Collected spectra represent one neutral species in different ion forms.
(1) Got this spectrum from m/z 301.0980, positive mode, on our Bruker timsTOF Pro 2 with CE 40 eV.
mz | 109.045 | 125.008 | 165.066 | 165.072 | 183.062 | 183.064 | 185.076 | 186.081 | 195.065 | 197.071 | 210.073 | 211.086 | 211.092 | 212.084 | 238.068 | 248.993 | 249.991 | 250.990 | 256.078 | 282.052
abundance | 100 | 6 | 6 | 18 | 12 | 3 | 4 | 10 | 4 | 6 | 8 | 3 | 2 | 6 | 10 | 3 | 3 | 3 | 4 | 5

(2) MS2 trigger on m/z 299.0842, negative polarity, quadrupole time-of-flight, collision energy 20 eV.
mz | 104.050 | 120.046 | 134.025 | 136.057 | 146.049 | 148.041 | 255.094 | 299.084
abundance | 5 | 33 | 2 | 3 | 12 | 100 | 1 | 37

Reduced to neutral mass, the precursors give 300.0907 from 301.0980 as [M+H]+, 300.0915 from 299.0842 as [M-H]-.
formula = C16H13FN2O3
fragments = from the [M+H]+ precursor, 165.066 C8H9N2O2+; 109.045 C7H6F+
smiles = O=C(Cn1c(=O)oc2ccccc21)NCc1ccc(F)cc1
name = N-[(4-fluorophenyl)methyl]-2-(2-oxo-2,3-dihydro-1,3-benzoxazol-3-yl)acetamide
